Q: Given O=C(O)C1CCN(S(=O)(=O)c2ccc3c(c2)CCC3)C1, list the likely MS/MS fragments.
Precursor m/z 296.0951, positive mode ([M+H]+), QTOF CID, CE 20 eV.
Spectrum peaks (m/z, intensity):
98.060, 51
114.055, 27
117.070, 279
181.032, 679
198.128, 474
250.091, 576
278.085, 999
296.096, 217
CCS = 163.4
